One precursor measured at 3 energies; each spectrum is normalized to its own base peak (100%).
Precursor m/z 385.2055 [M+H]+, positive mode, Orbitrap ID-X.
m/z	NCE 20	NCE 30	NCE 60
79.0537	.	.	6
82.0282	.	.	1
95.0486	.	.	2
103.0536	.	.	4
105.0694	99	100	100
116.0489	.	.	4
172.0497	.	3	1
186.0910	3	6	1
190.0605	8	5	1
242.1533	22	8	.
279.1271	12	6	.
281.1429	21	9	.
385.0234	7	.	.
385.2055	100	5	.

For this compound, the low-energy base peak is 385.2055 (C21H29N4OS+) and the high-energy base peak is 105.0694 (C8H9+).
Q: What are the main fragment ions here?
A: 281.1429 C13H21N4OS+, 279.1271 C13H19N4OS+, 105.0694 C8H9+
Q: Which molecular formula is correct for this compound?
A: C21H28N4OS
Q: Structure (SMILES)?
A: O=c1cc(CN(Cc2ccc(C)cc2)CC(C)C)nc2sc(C(C)C)nn12
